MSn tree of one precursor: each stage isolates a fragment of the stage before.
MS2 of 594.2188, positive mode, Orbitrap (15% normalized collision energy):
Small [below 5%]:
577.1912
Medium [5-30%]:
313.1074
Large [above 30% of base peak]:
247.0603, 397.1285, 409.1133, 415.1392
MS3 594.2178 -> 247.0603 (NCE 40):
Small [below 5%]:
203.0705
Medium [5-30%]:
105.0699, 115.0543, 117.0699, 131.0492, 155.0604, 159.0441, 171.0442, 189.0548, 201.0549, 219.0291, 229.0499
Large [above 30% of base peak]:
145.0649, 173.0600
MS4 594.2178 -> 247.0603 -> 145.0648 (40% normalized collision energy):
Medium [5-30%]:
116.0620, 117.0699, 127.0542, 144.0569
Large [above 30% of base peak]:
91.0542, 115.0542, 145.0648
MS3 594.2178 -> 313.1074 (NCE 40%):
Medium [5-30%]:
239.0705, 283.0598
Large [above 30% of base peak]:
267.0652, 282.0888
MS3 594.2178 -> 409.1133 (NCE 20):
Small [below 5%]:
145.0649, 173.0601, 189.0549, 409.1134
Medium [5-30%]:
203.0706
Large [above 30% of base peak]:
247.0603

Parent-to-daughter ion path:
C28H36NO13+ -(C15H25NO8)-> C13H11O5+ -(C3H2O4)-> C10H9O+
C28H36NO13+ -(C10H19NO8)-> C18H17O5+
C28H36NO13+ -(C9H15NO3)-> C19H21O10+
1. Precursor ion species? [M+NH4]+
2. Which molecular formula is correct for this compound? C28H32O13
3. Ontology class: Lignans, neolignans and related compounds / Lignan glycosides
4. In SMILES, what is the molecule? COc1cc(C2c3cc4c(c(OC5OC(CO)C(O)C(O)C5O)c3CC3COC(=O)C32)OCO4)cc(OC)c1OC
5. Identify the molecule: (-)-beta-Peltatin-5-o-beta-D-glucopyranoside
6. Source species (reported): Podophyllum peltatum
